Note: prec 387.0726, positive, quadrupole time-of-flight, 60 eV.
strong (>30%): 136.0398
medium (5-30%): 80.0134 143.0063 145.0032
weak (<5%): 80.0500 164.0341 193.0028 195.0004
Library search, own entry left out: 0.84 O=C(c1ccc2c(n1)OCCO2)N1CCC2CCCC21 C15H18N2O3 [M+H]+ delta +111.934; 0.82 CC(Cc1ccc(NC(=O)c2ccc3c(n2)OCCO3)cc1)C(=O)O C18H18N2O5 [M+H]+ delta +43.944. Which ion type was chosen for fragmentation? [M+H]+. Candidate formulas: C9H16Cl2F4N6O2 (+1.4 ppm), C17H14ClF3N2O3 (+2.1 ppm), C13H12F6N4OS (+4.5 ppm); 206 CHNOPSFCl formulas within 10 ppm. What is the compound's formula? C17H14ClF3N2O3. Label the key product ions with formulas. 193.0028 C8H5ClF3+; 136.0398 C7H6NO2+; 80.0134 C4H2NO+. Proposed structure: CN(C(=O)c1ccc2c(n1)OCCO2)C(c1ccc(Cl)cc1)C(F)(F)F. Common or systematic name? N-[1-(4-chlorophenyl)-2,2,2-trifluoroethyl]-N-methyl-2H,3H-[1,4]dioxino[2,3-b]pyridine-6-carboxamide.
